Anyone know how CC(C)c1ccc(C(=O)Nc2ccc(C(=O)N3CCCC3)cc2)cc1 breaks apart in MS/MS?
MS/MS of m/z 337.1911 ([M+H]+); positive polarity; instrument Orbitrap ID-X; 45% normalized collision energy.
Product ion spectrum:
147.080 (1.00)
266.118 (0.33)
98.060 (0.27)
121.028 (0.16)
55.054 (0.15)
337.191 (0.11)
